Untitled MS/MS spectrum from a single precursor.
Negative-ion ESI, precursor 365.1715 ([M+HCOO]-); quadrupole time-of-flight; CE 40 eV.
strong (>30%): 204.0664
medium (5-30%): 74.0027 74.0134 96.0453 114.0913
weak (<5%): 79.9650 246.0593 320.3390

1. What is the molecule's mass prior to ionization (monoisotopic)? 320.1736
2. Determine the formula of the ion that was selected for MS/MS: C18H25N2O6-
3. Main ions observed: 204.0664 C11H10NO3-; 114.0913 C6H12NO-; 96.0453 C5H6NO-
4. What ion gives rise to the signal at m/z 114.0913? C6H12NO-
5. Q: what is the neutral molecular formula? C17H24N2O4
6. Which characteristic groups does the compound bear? ester, alcohol, urea, benzene ring, piperidine
7. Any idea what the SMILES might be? CCOC(=O)c1ccc(CNC(=O)N2CCCC(C)(O)C2)cc1
